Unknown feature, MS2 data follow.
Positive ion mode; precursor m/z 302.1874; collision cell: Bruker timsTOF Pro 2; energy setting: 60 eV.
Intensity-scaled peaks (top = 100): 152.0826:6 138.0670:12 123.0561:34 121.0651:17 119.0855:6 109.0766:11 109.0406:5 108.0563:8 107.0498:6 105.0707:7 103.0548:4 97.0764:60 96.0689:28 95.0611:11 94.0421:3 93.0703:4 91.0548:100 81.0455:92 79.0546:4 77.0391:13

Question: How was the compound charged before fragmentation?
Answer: [M+H]+
Question: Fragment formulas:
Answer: 97.0764 C5H9N2+, 91.0548 C7H7+, 81.0455 C4H5N2+
Question: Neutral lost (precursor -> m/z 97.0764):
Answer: C12H15NO2
Question: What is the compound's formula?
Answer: C17H23N3O2
Question: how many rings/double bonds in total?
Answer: 8
Question: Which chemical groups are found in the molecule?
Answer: amide, methoxy, benzene ring, pyrazole
Question: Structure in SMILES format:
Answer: n1(C)nc(C)cc1C(=O)NCC(C)(C)c1ccccc1OC
